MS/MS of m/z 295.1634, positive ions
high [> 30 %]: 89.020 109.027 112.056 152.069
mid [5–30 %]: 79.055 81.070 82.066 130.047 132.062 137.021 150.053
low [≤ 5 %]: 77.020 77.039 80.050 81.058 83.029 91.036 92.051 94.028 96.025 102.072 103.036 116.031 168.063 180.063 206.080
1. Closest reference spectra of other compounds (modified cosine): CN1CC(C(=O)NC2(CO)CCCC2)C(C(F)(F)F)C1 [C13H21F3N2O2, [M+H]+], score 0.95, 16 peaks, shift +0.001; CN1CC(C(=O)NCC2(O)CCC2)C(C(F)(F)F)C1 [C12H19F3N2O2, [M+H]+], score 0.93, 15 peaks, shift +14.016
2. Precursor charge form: [M+H]+
3. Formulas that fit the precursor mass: C15H25ClF2O (-0.3 ppm), C14H25F2O2P (+0.3 ppm), C13H21F3N2O2 (+2.1 ppm), C11H18N8O2 (+2.9 ppm); 19 CHNOPSFCl formulas within 10 ppm
4. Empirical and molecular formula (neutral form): C13H21F3N2O2
5. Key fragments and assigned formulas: 152.069 C6H9F3N+; 150.053 C6H7F3N+; 137.021 C5H4F3O+; 109.027 C4H4F3+; 89.020 C4H3F2+
6. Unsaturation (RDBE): 3
7. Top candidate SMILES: CN1CC(C(=O)NCC2(CO)CCC2)C(C(F)(F)F)C1
8. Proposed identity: (3S,4S)-N-{[1-(hydroxymethyl)cyclobutyl]methyl}-1-methyl-4-(trifluoromethyl)pyrrolidine-3-carboxamide
9. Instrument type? Bruker timsTOF Pro 2
10. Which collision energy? 60 eV
11. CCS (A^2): 165.7
